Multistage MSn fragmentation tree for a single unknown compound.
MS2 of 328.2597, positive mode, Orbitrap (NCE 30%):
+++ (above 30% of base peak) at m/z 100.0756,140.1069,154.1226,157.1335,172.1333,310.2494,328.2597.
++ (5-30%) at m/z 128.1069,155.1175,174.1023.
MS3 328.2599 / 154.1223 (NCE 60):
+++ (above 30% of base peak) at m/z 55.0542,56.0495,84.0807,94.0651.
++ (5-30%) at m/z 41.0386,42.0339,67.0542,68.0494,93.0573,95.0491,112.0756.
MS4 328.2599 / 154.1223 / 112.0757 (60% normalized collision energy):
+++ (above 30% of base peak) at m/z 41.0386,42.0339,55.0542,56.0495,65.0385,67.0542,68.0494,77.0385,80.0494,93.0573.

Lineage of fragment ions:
C17H34N3O3+, minus C8H18N2O2 gives C9H16NO+, minus C3H6 gives C6H10NO+
Which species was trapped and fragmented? [M+H]+. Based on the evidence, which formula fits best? C17H33N3O3. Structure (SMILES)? CC(C)N1CCC(C(=O)NCC(C)(O)CN2CCOCC2)CC1.
